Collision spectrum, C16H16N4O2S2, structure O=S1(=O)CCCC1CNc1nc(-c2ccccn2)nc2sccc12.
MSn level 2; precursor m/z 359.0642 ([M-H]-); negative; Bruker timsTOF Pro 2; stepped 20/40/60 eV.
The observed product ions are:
# m/z;int;Ion
359.0645;1.00;C16H15N4O2S2-
227.0399;0.47;C11H7N4S-
90.9858;0.28;C2H3O2S-
295.1030;0.10;C16H15N4S-
293.0860;0.10;C16H13N4S-
63.9625;0.10;O2S-
119.0182;0.06;C4H7O2S-
216.0582;0.04;
